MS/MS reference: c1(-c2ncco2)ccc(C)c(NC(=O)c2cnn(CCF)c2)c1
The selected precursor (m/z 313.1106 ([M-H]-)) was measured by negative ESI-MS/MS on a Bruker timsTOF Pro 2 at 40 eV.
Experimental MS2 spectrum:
dominant (30-100%): 173.0715. intermediate (5-30%): 93.0435 / 171.0569.
Ion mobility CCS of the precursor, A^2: 188.1
